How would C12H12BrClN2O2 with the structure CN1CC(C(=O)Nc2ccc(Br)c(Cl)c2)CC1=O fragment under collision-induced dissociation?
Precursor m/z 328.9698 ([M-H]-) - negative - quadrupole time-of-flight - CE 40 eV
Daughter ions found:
78.9180 66
97.0310 3
112.0411 11
149.9747 3
203.9223 100
285.9265 3
328.9668 6
